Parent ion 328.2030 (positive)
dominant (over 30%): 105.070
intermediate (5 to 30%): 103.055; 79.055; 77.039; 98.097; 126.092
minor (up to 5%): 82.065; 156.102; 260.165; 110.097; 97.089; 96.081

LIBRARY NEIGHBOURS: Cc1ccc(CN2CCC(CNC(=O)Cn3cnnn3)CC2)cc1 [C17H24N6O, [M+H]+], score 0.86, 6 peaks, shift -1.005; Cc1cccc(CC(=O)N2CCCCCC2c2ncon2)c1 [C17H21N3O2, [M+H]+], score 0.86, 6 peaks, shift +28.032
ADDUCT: [M+H]+
CANDIDATE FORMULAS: C16H26FN3O3 (-0.3 ppm), C17H30NO3P (-1.9 ppm), C19H25N3O2 (+3.2 ppm), C14H23F2N7 (-7.9 ppm), C9H29N9S2 (-9.2 ppm); 27 CHNOPSFCl formulas within 10 ppm
FORMULA: C19H25N3O2
SMILES: O=C(COCCc1ccccc1)N1CCCCC1Cn1cccn1
INSTRUMENT: Bruker timsTOF Pro 2
COLLISION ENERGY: 60 eV
CCS: 173.9
